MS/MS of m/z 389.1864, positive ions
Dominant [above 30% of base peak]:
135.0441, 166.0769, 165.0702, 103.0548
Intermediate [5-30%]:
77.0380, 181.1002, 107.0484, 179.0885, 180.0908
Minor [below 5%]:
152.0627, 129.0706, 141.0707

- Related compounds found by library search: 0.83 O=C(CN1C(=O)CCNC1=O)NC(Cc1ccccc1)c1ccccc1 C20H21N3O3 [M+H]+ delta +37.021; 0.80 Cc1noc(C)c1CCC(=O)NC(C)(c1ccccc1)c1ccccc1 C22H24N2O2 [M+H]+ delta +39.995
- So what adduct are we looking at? [M+H]+
- Formula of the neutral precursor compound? C24H24N2O3
- What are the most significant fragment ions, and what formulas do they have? 181.1002 C14H13+, 135.0441 C8H7O2+, 107.0484 C7H7O+, 103.0548 C8H7+, 77.0380 C6H5+
- Lost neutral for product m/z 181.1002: C10H12N2O3
- Can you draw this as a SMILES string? COc1cccc(C(=O)NCC(=O)NC(Cc2ccccc2)c2ccccc2)c1
- Instrument: Bruker timsTOF Pro 2
- CE: 60 eV
- Collision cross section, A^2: 206.8
